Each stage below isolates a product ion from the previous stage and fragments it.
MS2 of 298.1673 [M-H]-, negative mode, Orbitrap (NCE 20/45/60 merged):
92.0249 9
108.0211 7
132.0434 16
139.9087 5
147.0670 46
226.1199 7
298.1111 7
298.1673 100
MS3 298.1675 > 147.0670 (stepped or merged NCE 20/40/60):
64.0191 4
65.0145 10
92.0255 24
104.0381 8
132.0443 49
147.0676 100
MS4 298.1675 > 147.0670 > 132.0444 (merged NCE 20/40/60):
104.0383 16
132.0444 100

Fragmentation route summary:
C16H20N5O- -(C9H13NO)-> C7H7N4- -(CH3)-> C6H4N4-
{"formula": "C16H21N5O", "smiles": "Cn1ccc(-c2[nH]ncc2C(=O)NC2CC23CCCCC3)n1"}
